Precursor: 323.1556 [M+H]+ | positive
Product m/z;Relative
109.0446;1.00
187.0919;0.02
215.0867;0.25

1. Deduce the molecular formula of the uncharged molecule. C20H19FN2O
2. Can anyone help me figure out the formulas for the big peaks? 215.0867 C14H12FO+; 109.0446 C7H6F+
3. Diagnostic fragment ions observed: 109.0446 = fluorobenzyl
4. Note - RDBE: 12
5. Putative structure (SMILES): Fc1ccccc1COc1ccccc1CNCc1cccnc1
6. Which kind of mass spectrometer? Orbitrap ID-X
7. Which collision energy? 30% (normalized)
